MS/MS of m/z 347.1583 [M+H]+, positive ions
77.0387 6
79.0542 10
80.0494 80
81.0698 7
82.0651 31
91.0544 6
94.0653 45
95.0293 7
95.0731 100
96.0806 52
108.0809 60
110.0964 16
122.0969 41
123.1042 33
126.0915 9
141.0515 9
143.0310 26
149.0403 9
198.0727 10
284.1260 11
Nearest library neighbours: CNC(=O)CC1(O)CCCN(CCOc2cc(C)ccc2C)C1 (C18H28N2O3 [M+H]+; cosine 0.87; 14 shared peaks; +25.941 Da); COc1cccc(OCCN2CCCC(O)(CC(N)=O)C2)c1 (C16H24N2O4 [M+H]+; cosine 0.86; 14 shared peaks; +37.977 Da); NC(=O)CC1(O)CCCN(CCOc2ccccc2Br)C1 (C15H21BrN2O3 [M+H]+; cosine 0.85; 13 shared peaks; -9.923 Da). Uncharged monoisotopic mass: 346.1504. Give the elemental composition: C16H21F3N2O3. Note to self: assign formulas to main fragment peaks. 108.0809 C7H10N+, 96.0806 C6H10N+, 95.0731 C6H9N+, 94.0653 C6H8N+, 80.0494 C5H6N+. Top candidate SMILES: NC(=O)CC1(O)CCCN(CCOc2ccccc2C(F)(F)F)C1. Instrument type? Bruker timsTOF Pro 2. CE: 60 eV. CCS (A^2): 172.2.
